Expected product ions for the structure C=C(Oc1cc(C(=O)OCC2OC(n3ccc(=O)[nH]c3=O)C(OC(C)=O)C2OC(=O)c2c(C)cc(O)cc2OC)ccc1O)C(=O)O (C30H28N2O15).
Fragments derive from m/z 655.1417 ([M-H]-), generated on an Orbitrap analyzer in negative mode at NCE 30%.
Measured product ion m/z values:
+++ >30%: m/z 179.0346 [C9H7O4-] 111.0199 [C4H3N2O2-] 205.0134 [C10H5O5-] 181.0502 [C9H9O4-]
++ 5-30%: m/z 164.0352 137.0607 [C8H9O2-] 182.0453 [C8H8NO4-] 344.0746 153.0191 [C7H5O4-] 405.0915
+ <5%: m/z 387.0804 59.0137 [C2H3O2-] 113.0243 [C5H5O3-] 155.0347 [C7H7O4-] 293.0644 224.0557 [C10H10NO5-] 362.0852 163.0399 [C9H7O3-] 152.0352 [C7H6NO3-] 136.0403
